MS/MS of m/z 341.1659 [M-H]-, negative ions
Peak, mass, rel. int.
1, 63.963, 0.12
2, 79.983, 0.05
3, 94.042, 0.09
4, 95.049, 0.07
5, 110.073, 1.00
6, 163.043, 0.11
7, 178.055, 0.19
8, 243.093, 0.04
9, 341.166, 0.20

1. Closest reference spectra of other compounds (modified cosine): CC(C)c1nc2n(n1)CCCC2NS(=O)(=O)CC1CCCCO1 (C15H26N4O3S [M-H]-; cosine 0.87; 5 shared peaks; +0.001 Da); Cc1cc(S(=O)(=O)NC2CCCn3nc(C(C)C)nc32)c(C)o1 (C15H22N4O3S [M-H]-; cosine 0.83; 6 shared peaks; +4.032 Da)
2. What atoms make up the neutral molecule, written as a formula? C15H26N4O3S
3. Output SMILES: CC(C)c1nc2n(n1)CCCC2NS(=O)(=O)CC1CCOCC1
4. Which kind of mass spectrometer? Bruker timsTOF Pro 2
5. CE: 40 eV
6. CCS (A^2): 183.3
